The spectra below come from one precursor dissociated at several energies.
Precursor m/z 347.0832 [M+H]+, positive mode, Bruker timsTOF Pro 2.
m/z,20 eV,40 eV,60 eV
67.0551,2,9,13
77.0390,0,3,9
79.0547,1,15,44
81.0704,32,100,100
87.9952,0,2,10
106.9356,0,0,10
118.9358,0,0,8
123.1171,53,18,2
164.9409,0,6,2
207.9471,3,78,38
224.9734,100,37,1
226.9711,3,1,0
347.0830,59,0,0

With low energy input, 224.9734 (C5H6ClN2O4S+) is the prominent product ion; with high energy input, 81.0704 (C6H9+) is.
Formula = C14H19ClN2O4S
Smiles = CC(NC(=O)c1cc(S(N)(=O)=O)c(Cl)o1)C1CC2CCC1C2
